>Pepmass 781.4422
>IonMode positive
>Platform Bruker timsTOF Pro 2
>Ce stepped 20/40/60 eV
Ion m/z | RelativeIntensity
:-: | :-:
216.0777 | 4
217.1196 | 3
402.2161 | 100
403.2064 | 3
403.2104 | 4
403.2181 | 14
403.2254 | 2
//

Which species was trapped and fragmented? [2M+Na]+. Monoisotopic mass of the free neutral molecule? 379.2260. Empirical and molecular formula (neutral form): C23H29N3O2. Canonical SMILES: COc1ccccc1C1(C(=O)NC2CCN(C(C)c3ccncc3)CC2)CC1.
